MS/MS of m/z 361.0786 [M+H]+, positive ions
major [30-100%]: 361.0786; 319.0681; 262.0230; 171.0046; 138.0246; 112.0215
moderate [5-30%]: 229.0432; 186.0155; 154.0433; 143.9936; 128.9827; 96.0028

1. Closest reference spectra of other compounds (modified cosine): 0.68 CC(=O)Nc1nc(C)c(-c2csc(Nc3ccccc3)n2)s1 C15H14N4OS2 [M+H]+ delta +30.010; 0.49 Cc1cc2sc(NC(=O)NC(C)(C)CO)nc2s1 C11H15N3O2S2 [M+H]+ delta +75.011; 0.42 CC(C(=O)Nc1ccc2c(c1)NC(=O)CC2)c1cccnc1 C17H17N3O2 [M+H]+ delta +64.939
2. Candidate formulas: C16H16N4O2S2 (-0.4 ppm), C15H12N4O7 (+2.0 ppm), C24H12N2S (-2.2 ppm), C9H18F5N2O3PS (+4.8 ppm); 72 CHNOPSFCl formulas within 5 ppm
3. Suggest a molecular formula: C16H16N4O2S2
4. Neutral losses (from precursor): C2H2O (ketene) to 319.0681
5. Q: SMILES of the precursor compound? c1(NC(C)=O)nc(C)c(-c2csc(Nc3ccccc3OC)n2)s1
6. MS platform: Orbitrap ID-X, MSn scans merged into one pseudo-MS2
7. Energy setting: stepped or merged NCE 20/40/45/60
